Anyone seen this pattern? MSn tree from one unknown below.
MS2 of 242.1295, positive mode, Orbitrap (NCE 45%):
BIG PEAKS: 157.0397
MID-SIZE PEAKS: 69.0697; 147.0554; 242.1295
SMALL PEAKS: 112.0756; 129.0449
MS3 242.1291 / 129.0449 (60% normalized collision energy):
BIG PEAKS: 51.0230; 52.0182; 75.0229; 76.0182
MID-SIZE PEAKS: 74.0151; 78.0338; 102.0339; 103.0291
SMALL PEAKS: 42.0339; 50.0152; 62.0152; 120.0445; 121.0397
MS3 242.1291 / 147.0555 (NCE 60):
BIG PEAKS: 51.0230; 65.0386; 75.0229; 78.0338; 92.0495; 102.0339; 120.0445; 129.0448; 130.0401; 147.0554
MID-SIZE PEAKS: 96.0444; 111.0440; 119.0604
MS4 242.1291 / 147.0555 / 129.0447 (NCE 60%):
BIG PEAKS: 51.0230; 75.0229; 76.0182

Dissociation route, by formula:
C14H16N3O+, minus C6H11NO gives C8H5N2+
Q: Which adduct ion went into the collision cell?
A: [M+H]+
Q: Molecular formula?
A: C14H15N3O
Q: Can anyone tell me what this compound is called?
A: Ampalex
Q: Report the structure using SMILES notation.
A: O=C(c1ccc2nccnc2c1)N1CCCCC1
